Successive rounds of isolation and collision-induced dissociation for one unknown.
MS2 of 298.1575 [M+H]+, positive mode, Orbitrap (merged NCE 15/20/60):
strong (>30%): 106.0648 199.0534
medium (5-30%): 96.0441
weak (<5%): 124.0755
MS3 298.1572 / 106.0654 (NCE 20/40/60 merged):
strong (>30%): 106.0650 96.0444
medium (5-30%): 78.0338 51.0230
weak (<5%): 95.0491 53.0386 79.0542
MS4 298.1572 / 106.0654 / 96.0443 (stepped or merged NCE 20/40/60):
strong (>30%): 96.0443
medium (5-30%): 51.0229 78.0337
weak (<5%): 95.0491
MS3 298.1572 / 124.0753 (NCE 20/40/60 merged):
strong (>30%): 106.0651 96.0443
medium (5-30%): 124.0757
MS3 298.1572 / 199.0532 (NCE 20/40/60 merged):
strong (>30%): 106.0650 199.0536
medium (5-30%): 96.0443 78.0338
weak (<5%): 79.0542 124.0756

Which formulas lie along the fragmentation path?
C14H24N3O2S+, minus C7H16N2O2S gives C7H8N+
C14H24N3O2S+, minus C6H13N gives C8H11N2O2S+
What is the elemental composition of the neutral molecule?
C14H23N3O2S
SMILES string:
CC1CCN(S(=O)(=O)N(C)C(C)c2ccccn2)CC1
